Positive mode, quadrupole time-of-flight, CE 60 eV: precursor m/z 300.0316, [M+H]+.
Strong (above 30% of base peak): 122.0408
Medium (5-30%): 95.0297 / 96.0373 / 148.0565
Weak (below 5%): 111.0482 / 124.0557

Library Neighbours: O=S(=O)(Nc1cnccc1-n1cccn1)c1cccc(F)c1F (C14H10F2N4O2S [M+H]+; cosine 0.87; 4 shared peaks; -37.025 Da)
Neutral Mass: 299.0239
Formula: C10H9F4NO3S
Smiles: Fc1ccc(N2CC(O)C2)c(S(=O)(=O)C(F)(F)F)c1
